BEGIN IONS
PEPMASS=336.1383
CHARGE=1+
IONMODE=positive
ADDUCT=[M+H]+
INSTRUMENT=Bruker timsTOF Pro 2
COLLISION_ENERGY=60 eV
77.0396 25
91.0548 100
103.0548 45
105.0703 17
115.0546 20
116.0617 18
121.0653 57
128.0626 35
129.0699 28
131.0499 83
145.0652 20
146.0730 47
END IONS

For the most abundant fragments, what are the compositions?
131.0499 C9H7O+; 121.0653 C8H9O+; 91.0548 C7H7+
Note: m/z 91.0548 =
C7H7+
List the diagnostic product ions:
91.0548 = benzyl/tropylium; 77.0396 = phenyl
Formula:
C16H21N3O3S
Total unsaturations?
8
Which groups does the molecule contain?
methoxy, sulfonamide, benzene ring, pyrrolidine, imidazole
Inferred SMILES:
COc1ccccc1C1CCCN1S(=O)(=O)c1cn(C)c(C)n1
What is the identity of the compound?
4-{[2-(2-methoxyphenyl)pyrrolidin-1-yl]sulfonyl}-1,2-dimethyl-1H-imidazole
